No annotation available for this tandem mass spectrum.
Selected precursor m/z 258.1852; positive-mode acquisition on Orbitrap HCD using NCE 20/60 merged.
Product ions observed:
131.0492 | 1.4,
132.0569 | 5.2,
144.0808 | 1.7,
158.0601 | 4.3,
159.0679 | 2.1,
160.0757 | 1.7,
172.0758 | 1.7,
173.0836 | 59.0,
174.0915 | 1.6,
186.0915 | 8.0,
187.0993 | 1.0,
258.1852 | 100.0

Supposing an [M+H]+ ion, M works out to 258.1852 - 1.0073 = 257.1779 Da.
Candidates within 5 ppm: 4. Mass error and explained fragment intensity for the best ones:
C17H23NO -0.2 ppm, 100%
C7H21F2N7O +1.4 ppm, 9%
C12H23F4N +4.9 ppm, 0%
Formula C17H23NO matches the most product ion signal (-0.2 ppm, 7 rings plus double bonds).
Diagnostic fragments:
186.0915 C12H12NO+, loss of C5H12
173.0836 C11H11NO+, loss of C6H13
158.0601 C10H8NO+, loss of C7H16
Give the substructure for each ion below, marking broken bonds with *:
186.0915 *CCc1cc(=O)c2ccccc2n1C
173.0836 *Cc1cc(=O)c2ccccc2n1C
158.0601 *c1cc(=O)c2ccccc2n1C
We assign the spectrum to Schinifoline, formula C17H23NO, SMILES CCCCCCCc1cc(=O)c2ccccc2n1C.
Chemical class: Organoheterocyclic compounds / Quinolines and derivatives
Natural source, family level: Rutaceae
